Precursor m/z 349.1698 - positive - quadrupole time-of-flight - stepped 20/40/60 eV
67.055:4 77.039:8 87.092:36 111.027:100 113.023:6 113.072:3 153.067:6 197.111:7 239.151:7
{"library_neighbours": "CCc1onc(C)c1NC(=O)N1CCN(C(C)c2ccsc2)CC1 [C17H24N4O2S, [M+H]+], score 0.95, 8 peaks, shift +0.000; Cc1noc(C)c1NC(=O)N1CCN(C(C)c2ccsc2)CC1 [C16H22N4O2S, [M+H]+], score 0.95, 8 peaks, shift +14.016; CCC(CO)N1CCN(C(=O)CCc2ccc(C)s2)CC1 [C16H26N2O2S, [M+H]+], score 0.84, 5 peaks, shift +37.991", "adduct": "[M+H]+", "neutral_mass": "348.1620", "candidate_formulas": "C18H30Cl2O2 (+0.7 ppm), C17H24N4O2S (+1.5 ppm), C14H22F6N2O (-3.2 ppm), C15H29N2O3PS (-3.2 ppm); 57 CHNOPSFCl formulas within 10 ppm", "formula": "C17H24N4O2S", "fragments": "239.151 C11H19N4O2+; 197.111 C10H17N2S+; 153.067 C7H9N2O2+; 113.072 C5H9N2O+; 111.027 C6H7S+; 87.092 C4H11N2+; 67.055 C5H7+", "smiles": "CCc1noc(C)c1NC(=O)N1CCN(C(C)c2ccsc2)CC1"}
